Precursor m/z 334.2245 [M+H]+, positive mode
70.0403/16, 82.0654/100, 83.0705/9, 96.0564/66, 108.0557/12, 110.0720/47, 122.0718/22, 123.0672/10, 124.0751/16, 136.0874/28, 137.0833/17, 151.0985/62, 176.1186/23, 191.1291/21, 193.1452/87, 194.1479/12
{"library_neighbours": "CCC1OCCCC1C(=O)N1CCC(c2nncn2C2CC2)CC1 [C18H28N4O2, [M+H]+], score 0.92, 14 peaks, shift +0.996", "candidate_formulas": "C14H28FN5O3 (-1.2 ppm), C17H27N5O2 (+2.2 ppm), C15H32N3O3P (-2.7 ppm), C17H35NOS2 (+3.7 ppm), C14H31N5O2S (-7.9 ppm); 13 CHNOPSFCl formulas within 10 ppm", "formula": "C17H27N5O2", "fragments": "193.1452 C10H17N4+, 176.1186 C10H14N3+, 151.0985 C7H11N4+, 136.0874 C7H10N3+, 122.0718 C6H8N3+, 110.0720 C5H8N3+, 96.0564 C4H6N3+, 82.0654 C5H8N+", "smiles": "CC(C)(C)C(=O)NCC(=O)N1CCC(c2nncn2C2CC2)CC1", "instrument": "Bruker timsTOF Pro 2", "collision_energy": "60 eV", "ccs": "178.7"}
